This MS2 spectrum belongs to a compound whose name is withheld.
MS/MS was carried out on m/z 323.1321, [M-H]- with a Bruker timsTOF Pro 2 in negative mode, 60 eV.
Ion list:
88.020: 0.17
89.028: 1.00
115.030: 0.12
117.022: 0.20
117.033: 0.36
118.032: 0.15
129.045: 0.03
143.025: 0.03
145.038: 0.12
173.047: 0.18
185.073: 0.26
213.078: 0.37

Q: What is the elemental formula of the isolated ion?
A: C18H16FN4O-
Q: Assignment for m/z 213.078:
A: C11H9N4O-
Q: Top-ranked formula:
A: C18H17FN4O
Q: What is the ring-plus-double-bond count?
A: 12
Q: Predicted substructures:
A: amide, benzene ring, pyrrolidine, aryl fluoride
Q: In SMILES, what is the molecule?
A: C1CN(C(=O)c2ccc3[nH]nnc3c2)CC1Cc1ccc(F)cc1
